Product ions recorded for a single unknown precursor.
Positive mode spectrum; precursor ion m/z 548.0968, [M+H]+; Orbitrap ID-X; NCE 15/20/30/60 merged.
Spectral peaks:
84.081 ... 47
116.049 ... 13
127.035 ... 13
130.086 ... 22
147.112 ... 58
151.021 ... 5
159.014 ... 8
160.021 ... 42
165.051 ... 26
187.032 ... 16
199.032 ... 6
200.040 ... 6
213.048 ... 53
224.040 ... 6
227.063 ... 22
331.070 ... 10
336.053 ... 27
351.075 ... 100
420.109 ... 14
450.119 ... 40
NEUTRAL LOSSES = H3O4P (phosphoric acid) to 450.119
FORMULA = C23H20F2N5O5PS
CLASS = Benzenoids > Benzene and substituted derivatives > Phenylpropanes
GROUPS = nitrile, phosphate, benzene ring, thiazole, aryl fluoride
SMILES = CC(c1nc(-c2ccc(C#N)cc2)cs1)C(Cn1cncn1)(OCOP(=O)(O)O)c1ccc(F)cc1F
NAME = Fosravuconazole
